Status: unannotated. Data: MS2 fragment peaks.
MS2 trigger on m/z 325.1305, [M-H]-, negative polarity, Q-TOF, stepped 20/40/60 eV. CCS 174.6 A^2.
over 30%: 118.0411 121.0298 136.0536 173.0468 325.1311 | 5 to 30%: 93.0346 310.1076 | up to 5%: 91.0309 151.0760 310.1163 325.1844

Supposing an [M-H]- ion, M works out to 325.1305 + 1.0073 = 326.1378 Da.
45 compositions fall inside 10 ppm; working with C17H18N4O3 (-0.3 ppm; RDBE 11).
Observed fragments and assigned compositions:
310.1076 C16H14N4O3-, loss of a methyl radical (CH3)
173.0468 C8H5N4O-, loss of C9H12O2
151.0760 C9H11O2-, loss of C8H6N4O
121.0298 C7H5O2-, loss of C10H12N4O
118.0411 C6H4N3-, loss of C11H13NO3
93.0346 C6H5O-, loss of C11H12N4O2
Annotation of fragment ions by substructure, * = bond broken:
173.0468 *C(=O)NCc1nnc2ccccn12
151.0760 *Cc1ccc(OC)c(OC)c1
118.0411 *c1nnc2ccccn12
The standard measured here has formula C17H18N4O3 and structure COc1ccc(CC(=O)NCc2nnc3ccccn23)cc1OC.
